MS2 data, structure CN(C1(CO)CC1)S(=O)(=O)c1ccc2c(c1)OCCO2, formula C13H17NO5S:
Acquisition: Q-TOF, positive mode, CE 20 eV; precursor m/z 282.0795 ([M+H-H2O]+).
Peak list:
strong (>30%): 135.0450 [C8H7O2+] 199.0068 [C8H7O4S+] 282.0801 [C13H16NO4S+]
medium (5-30%): 151.0400
